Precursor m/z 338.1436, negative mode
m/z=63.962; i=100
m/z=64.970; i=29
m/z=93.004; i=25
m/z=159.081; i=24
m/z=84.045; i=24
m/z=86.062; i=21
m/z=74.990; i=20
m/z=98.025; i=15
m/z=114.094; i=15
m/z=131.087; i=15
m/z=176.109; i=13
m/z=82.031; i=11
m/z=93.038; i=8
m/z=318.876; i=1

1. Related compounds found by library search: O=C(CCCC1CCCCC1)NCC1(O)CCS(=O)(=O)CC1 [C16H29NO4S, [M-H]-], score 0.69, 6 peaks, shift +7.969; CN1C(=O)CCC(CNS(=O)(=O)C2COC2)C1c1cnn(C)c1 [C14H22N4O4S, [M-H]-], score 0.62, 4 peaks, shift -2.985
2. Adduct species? [M-H]-
3. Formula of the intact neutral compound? C17H25NO4S
4. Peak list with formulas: 159.081 C11H11O-, 93.004 C2H5O2S-, 84.045 C4H6NO-, 64.970 HO2S-, 63.962 O2S-
5. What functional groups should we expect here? amide; sulfone; alcohol; benzene ring
6. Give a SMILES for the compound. CCc1ccc(CCC(=O)NCC2(O)CCS(=O)(=O)CC2)cc1
7. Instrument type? Bruker timsTOF Pro 2
8. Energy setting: 60 eV
9. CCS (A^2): 184.8
